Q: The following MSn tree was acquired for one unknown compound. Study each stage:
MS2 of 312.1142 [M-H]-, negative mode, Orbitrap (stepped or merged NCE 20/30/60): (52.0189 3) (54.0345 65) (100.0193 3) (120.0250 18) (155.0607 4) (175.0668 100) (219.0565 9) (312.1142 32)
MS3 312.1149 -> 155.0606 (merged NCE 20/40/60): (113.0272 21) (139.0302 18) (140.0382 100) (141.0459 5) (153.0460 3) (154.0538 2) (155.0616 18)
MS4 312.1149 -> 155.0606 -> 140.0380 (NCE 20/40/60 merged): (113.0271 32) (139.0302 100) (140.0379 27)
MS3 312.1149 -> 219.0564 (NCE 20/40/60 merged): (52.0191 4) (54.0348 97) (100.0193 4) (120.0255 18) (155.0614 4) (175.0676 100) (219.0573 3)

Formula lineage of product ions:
C17H15FN3O2- -(C7H8FNO2)-> C10H7N2- -(CH3)-> C9H4N2-
Formula: C17H16FN3O2
Smiles: Cn1nc(-c2ccc(F)cc2)cc1C(=O)NCCc1ccoc1
